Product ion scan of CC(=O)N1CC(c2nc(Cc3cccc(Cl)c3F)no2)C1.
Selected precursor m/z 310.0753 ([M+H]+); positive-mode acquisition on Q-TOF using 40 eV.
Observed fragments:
strong [30-100%] at m/z 143.0061.
medium [5-30%] at m/z 150.0594,185.0285.
CCS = 160.0
